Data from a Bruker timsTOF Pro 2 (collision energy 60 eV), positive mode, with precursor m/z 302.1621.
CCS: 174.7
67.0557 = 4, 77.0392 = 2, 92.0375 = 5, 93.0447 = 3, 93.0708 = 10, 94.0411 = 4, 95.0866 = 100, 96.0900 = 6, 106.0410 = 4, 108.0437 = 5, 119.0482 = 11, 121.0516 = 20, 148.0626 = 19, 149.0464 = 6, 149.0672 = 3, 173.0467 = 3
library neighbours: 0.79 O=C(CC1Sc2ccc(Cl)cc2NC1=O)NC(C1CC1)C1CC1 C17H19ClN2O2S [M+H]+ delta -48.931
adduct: [M+H]+
formula: C15H19N5O2
precursor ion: C15H20N5O2+
fragments: 148.0626 C6H6N5+; 95.0866 C7H11+; 93.0708 C7H9+
groups: methoxy, pyrimidine
name: 5-(5-{bicyclo[2.2.1]heptan-2-yl}-1,2,4-oxadiazol-3-yl)-2-(methoxymethyl)pyrimidin-4-amine
smiles: COCc1ncc(-c2noc(C3CC4CCC3C4)n2)c(N)n1
